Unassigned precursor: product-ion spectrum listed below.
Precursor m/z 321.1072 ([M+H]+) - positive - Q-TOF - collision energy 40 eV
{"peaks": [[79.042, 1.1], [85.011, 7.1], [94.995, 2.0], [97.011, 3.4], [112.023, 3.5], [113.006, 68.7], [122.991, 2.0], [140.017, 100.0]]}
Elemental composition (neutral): C16H17FN2O2S. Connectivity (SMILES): NC(=O)c1csc(CN2CCOC(c3cccc(F)c3)C2)c1.
